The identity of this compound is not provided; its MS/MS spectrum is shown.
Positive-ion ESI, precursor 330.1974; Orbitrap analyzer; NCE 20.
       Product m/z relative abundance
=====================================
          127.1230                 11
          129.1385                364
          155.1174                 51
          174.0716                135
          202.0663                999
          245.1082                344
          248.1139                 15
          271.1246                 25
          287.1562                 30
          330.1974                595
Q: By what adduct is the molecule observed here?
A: [M+H]+
Q: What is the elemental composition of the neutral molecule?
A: C19H24FN3O
Q: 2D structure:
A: CCCN1CCN(C(=O)Cc2cccn2-c2ccc(F)cc2)CC1
Q: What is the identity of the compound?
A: 2-[1-(4-FLUOROPHENYL)-1H-PYRROL-2-YL]-1-(4-PROPYLPIPERAZIN-1-YL)ETHAN-1-ONE
